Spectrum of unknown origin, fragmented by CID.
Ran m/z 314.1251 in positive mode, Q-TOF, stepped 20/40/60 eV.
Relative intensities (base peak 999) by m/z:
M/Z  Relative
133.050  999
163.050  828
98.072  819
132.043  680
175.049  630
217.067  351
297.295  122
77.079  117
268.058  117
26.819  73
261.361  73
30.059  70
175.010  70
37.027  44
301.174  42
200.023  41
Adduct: [M+H]+
Formula: C15H15N5O3
Name: 3-(2,4-dioxo-1,2,3,4-tetrahydroquinazolin-1-yl)-N-(3-methyl-1H-pyrazol-5-yl)propanamide
Smiles: Cc1cc(NC(=O)CCn2c(=O)[nH]c(=O)c3ccccc32)[nH]n1
